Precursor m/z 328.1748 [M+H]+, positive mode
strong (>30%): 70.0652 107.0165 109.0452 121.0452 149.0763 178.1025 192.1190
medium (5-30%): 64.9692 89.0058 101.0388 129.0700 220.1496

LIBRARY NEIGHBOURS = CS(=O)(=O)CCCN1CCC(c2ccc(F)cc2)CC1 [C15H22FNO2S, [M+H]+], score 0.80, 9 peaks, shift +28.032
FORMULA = C17H26FNO2S
GROUPS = sulfone; tertiary amine; benzene ring; piperidine; aryl fluoride
SMILES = CC(C)S(=O)(=O)CCCN1CCC(c2ccc(F)cc2)CC1
INSTRUMENT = Bruker timsTOF Pro 2
COLLISION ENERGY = 60 eV
CCS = 178.1
